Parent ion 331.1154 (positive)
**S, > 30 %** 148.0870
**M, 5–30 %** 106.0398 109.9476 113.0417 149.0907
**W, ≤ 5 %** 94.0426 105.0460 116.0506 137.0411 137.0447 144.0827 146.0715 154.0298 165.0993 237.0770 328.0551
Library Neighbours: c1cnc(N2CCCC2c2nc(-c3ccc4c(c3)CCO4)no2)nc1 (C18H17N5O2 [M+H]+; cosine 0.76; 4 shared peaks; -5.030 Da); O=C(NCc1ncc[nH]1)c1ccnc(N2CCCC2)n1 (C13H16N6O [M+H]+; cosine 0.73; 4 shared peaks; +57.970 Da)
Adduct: [M+H]+
Candidate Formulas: C14H19F5OS (+1.4 ppm), C14H22N2O3S2 (+2.8 ppm), C13H24ClFO4S (+4.1 ppm), C9H20FN4O6P (-7.0 ppm); 69 CHNOPSFCl formulas within 10 ppm
Formula: C14H22N2O3S2
Precursor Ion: C14H23N2O3S2+
Name: N-({4H,5H,6H-cyclopenta[b]thiophen-2-yl}methyl)-2-(methylsulfamoyl)-N-(propan-2-yl)acetamide
Smiles: CNS(=O)(=O)CC(=O)N(Cc1cc2c(s1)CCC2)C(C)C
Instrument: Bruker timsTOF Pro 2
Collision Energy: 40 eV
Ccs: 261.8
